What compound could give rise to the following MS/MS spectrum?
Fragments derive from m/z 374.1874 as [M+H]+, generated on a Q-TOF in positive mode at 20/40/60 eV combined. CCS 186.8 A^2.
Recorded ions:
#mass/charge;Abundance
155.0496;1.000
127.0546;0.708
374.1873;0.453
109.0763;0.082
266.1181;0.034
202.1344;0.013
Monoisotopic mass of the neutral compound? 373.1790
Which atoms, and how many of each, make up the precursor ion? C23H24N3O2+
Identify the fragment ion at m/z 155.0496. C11H7O+
Predicted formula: C23H23N3O2
What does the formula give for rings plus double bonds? 14
Anyone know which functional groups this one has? amide, benzene ring, pyridine, piperidine
Suggested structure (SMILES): Cc1cccnc1NC(=O)C1CCCN(C(=O)c2cccc3ccccc23)C1
